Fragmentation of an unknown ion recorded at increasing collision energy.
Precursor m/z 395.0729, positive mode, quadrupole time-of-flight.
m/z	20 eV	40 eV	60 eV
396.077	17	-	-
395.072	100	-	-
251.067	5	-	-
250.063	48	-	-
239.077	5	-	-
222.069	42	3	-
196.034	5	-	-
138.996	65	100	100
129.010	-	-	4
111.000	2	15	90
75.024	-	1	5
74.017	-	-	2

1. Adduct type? [M+H]+
2. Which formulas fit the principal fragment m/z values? 250.063 C13H13ClNO2+; 111.000 C6H4Cl+
3. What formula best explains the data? C19H17Cl2FN2O2
4. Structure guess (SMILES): O=C(Nc1ccc(F)c(Cl)c1)C1CCN(C(=O)c2ccc(Cl)cc2)CC1
